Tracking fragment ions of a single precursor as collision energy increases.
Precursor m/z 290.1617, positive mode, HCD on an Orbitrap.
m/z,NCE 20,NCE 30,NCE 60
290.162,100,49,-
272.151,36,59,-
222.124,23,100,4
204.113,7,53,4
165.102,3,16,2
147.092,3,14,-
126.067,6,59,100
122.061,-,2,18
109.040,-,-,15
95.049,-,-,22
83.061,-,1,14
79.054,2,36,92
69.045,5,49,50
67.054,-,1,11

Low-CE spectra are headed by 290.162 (C14H20N5O2+); high-CE spectra are headed by 126.067 (C5H8N3O+).
How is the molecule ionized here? [M+H]+. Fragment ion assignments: 272.151 C14H18N5O+, 222.124 C11H16N3O2+, 204.113 C11H14N3O+, 165.102 C9H13N2O+, 147.092 C9H11N2+, 126.067 C5H8N3O+, 122.061 C7H8NO+, 109.040 C5H5N2O+. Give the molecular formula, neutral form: C14H19N5O2. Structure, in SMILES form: c1ccnn1CC1CC(O)C(Nc2nc(C)cc(=O)[nH]2)C1. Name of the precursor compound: rac-2-{[(1R,2R)-2-hydroxy-4-[(1H-pyrazol-1-yl)methyl]cyclopentyl]amino}-6-methylpyrimidin-4-ol.
